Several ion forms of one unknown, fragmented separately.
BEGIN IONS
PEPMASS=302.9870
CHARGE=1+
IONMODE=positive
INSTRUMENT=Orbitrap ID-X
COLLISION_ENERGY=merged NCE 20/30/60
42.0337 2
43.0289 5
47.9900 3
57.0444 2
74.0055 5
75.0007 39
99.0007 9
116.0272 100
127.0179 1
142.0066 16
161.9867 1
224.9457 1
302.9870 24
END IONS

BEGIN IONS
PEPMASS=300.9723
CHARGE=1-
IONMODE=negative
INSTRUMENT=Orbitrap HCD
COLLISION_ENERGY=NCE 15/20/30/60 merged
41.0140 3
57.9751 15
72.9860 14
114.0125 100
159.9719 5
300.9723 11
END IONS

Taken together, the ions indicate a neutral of 301.9797 from 302.9870 as [M+H]+; 301.9796 from 300.9723 as [M-H]-.
FORMULA	C10H8Cl2N4OS
FRAGMENTS	from the [M-H]- precursor, 159.9719 C6H4Cl2N-, 114.0125 C3H4N3S-, 41.0140 CHN2-
SMILES	Cc1nnc(NC(=O)Nc2ccc(Cl)c(Cl)c2)s1
